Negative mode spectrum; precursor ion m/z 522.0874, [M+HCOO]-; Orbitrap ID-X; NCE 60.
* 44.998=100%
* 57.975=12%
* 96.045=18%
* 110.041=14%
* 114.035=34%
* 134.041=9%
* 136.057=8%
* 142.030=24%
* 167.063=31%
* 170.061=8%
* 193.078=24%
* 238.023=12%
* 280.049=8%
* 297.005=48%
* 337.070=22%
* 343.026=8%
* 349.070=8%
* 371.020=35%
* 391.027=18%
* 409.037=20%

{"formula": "C21H15F4N5O2S", "precursor_ion": "C22H16F4N5O4S-", "class": "Organoheterocyclic compounds > Azolidines > Imidazolidines", "groups": "amide; lactam; aniline nitrogen; nitrile; benzene ring; pyridine; trifluoromethyl", "smiles": "CNC(=O)c1ccc(N2C(=S)N(c3cnc(C#N)c(C(F)(F)F)c3)C(=O)C23CCC3)cc1F", "name": "apalutamide"}
